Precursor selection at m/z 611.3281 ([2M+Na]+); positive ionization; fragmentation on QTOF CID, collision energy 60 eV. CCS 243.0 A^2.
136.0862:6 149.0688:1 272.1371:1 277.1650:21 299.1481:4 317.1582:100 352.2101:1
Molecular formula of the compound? C14H22N4O3. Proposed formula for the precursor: C28H44N8NaO6+. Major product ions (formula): 317.1582 C14H22N4NaO3+, 299.1481 C14H20N4NaO2+, 136.0862 C7H10N3+. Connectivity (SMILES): CCn1cc(C(=O)N2CCCC2(COC)C(=O)NC)cn1.
